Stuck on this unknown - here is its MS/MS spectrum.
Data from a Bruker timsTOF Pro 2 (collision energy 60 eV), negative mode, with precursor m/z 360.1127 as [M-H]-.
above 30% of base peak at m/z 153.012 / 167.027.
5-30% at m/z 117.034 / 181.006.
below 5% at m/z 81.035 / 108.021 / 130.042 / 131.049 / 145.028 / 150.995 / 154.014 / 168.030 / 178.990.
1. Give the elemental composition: C18H20ClN3O3
2. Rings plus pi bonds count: 10
3. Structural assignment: O=C(Nc1cnn(CC2CCCO2)c1)C1COc2ccc(Cl)cc2C1
